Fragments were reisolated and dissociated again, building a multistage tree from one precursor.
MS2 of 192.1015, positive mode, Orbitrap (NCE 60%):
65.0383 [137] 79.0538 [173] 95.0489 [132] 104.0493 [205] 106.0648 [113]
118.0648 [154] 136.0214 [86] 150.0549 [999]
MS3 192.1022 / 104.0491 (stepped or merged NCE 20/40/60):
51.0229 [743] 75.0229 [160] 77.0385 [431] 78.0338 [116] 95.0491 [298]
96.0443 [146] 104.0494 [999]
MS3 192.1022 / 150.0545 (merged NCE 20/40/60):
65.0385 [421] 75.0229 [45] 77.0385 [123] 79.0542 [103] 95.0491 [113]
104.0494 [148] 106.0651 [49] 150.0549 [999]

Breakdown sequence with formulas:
C11H14NO2+, minus C4H8O2 gives C7H6N+
C11H14NO2+, minus C3H6 gives C8H8NO2+
adduct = [M+H]+
formula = C11H13NO2
smiles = C1CCN(c2cccc(C(=O)O)c2)C1
